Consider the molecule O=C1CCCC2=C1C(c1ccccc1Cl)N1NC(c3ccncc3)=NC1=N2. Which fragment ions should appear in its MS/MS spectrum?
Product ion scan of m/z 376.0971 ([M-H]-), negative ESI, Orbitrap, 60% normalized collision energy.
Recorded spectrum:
mz 65.0138 intensity 7
mz 90.0340 intensity 20
mz 118.0290 intensity 6
mz 118.0401 intensity 13
mz 139.0290 intensity 7
mz 141.0445 intensity 4
mz 142.0397 intensity 5
mz 160.0503 intensity 100
mz 169.0759 intensity 6
mz 175.0054 intensity 21
mz 183.0913 intensity 5
mz 184.0751 intensity 7
mz 193.0270 intensity 12
mz 203.0113 intensity 17
mz 211.0860 intensity 18
mz 217.0270 intensity 5
mz 236.0810 intensity 6
mz 243.0425 intensity 23
mz 255.0423 intensity 24
mz 297.0526 intensity 17
